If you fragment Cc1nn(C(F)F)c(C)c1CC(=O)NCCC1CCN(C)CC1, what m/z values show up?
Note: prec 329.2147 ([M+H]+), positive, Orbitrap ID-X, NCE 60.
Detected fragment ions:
Abundant at m/z 109.076 [C6H9N2+], 110.096 [C7H12N+], 126.128 [C8H16N+], 141.082 [C7H10FN2+], 159.073 [C7H9F2N2+].
Less abundant at m/z 44.049 [C2H6N+], 58.065 [C3H8N+], 68.049 [C4H6N+], 70.065 [C4H8N+], 81.070 [C6H9+], 82.065 [C5H8N+], 95.073, 96.081 [C6H10N+], 108.081 [C7H10N+], 122.096 [C8H12N+], 123.092 [C7H11N2+].
